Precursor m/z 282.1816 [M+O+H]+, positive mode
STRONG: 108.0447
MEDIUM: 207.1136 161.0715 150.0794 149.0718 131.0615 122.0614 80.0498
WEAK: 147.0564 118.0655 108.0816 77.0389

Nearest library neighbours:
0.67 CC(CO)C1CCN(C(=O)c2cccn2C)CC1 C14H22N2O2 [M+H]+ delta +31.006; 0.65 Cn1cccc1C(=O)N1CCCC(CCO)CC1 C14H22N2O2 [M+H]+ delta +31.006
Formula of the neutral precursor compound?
C14H23N3O2
Loss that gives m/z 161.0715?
C5H15NO2
Substructure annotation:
amide, alcohol, tertiary amine
Propose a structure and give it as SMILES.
Cc1cc[nH]c1C(=O)N1CCCN(C(C)CO)CC1
Instrument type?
Bruker timsTOF Pro 2
Collision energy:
60 eV
Collision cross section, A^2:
164.6
